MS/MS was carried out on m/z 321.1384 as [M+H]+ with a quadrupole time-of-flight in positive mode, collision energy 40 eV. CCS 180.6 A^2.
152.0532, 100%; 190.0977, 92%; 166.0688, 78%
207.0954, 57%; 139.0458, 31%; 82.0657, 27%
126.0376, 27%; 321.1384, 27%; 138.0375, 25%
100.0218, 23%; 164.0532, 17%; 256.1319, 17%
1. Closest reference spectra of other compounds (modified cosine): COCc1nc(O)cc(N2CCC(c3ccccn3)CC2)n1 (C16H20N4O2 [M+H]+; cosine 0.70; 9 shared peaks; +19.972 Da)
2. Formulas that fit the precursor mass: C10H23F2N2O5P (-0.4 ppm), C15H20N4O2S (+1.3 ppm), C12H24ClF3N2S (+3.3 ppm), C20H17FN2O (-4.3 ppm), C11H22F2O8 (+8.9 ppm); 49 CHNOPSFCl formulas within 10 ppm
3. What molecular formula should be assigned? C15H20N4O2S
4. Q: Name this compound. 2-(methoxymethyl)-6-[4-(5-methyl-1,3-thiazol-2-yl)piperidin-1-yl]pyrimidin-4-ol
5. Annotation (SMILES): COCc1nc(O)cc(N2CCC(c3ncc(C)s3)CC2)n1
